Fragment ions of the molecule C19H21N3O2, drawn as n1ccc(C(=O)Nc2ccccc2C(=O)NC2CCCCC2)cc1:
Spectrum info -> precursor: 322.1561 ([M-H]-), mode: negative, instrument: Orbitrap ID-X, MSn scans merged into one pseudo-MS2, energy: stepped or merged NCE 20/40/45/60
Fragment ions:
strong (>30%): 145.041 [C8H5N2O-] 161.036 [C8H5N2O2-] 169.077 [C11H9N2-] 197.072 [C12H9N2O-] 243.114 [C14H15N2O2-] 322.156 [C19H20N3O2-]
medium (5-30%): 41.998 [CNO-] 78.035 [C5H4N-] 167.061 [C11H7N2-]
weak (<5%): 93.046 [C5H5N2-] 118.030 [C7H4NO-] 122.024 170.061 [C11H8NO-] 195.056 [C12H7N2O-] 203.118 [C12H15N2O-] 304.144 [C19H18N3O-]
